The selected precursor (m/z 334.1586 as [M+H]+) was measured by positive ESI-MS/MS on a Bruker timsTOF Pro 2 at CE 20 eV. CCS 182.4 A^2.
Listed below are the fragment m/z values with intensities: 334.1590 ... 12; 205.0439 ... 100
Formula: C17H23N3O2S
Smiles: c1(-n2c(C)cc(C(=O)NC3CCCC3(C)CO)c2C)nccs1
